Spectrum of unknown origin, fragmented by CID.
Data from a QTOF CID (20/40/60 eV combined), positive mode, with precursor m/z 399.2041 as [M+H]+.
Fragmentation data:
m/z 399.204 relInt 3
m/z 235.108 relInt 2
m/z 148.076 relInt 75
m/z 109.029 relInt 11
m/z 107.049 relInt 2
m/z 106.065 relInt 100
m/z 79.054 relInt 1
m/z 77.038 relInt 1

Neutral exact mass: 398.1954
Write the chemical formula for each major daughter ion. 148.076 C9H10NO+; 109.029 C6H5O2+; 106.065 C7H8N+
Neutral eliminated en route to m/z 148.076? C12H17N3O3
Deduce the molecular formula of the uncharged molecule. C21H26N4O4
SMILES: CC(=O)Nc1ccc(CNC(=O)N2CCC(NC(=O)c3ccoc3C)CC2)cc1
